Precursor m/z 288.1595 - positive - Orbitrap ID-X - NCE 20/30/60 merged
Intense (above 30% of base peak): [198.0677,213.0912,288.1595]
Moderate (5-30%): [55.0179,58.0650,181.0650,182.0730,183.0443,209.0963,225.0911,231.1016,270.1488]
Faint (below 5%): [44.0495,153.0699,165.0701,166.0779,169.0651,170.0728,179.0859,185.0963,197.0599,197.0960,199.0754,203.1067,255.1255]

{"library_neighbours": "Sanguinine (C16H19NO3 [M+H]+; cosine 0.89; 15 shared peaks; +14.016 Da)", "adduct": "[M+H]+", "neutral_mass": "287.1521", "candidate_formulas": "C17H21NO3 (+0.3 ppm), C10H21N7OS (-2.1 ppm), C12H24F3NOS (-2.9 ppm), C12H21F4NO2 (+4.8 ppm); 11 CHNOPSFCl formulas within 5 ppm", "formula": "C17H21NO3", "fragments": "231.1016 C14H15O3+, 213.0912 C14H13O2+, 198.0677 C13H10O2+", "class": "Amaryllidaceae alkaloids / Galanthamine-type amaryllidaceae alkaloids", "np_class": "Alkaloids / Tyrosine alkaloids / Amarylidaceae alkaloids", "name": "galanthamine", "smiles": "COc1ccc2c3c1OC1CC(O)C=CC31CCN(C)C2", "reported_from": "Narcissus confusus, Lycoris sanguinea, Lycoris radiata and others"}
